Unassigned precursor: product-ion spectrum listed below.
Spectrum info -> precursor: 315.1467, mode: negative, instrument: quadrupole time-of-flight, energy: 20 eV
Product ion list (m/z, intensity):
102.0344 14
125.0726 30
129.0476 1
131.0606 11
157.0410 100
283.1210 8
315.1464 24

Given [M-H]-, one obtains M = 315.1467 + 1.0073 = 316.1540 Da.
Against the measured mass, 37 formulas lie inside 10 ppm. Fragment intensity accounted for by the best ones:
C8H22ClFN8O2 +0.5 ppm, 74%
C16H20N4O3 +1.4 ppm, 84%
C12H16N10O +9.9 ppm, 79%
With C16H20N4O3, the peak at m/z 283.1210 becomes C15H15N4O2-; with C12H16N10O it stays unassigned.
Top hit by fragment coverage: C16H20N4O3 [+1.4 ppm, RDBE 9]
Proposed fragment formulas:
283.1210 C15H15N4O2-, loss of methanol (CH4O)
157.0410 C9H5N2O-, loss of C7H14N2O2
131.0606 C8H7N2-, loss of C8H12N2O3
125.0726 C6H9N2O-, loss of C10H10N2O2
102.0344 C7H4N-, loss of C9H15N3O3
The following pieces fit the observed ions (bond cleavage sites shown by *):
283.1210 *C(=O)N1CCCC(NC(=O)NCc2ccc(C#N)cc2)C1
157.0410 *C(=O)NCc1ccc(C#N)cc1
131.0606 *NCc1ccc(C#N)cc1
102.0344 *c1ccc(C#N)cc1
Note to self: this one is COC(=O)N1CCCC(NC(=O)NCc2ccc(C#N)cc2)C1, C16H20N4O3.
Other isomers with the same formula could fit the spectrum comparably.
